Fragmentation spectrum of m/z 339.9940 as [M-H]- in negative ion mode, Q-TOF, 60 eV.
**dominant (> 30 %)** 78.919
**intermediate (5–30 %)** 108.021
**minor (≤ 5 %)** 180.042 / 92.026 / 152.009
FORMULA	C12H12BrN3O4
PRECURSOR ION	C12H11BrN3O4-
FRAGMENTS	108.021 C4H2N3O-, 78.919 Br-
RDBE	8
SMILES	CCOC(=O)c1cc(NC(=O)c2oc(Br)cc2C)[nH]n1
NAME	ethyl 5-(5-bromo-3-methylfuran-2-amido)-1H-pyrazole-3-carboxylate
